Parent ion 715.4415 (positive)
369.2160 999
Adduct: [2M+Na]+
Neutral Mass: 346.2256
Formula: C20H30N2O3
Rdbe: 7
Instrument: Bruker timsTOF Pro 2
Collision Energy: 40 eV
Ccs: 278.8
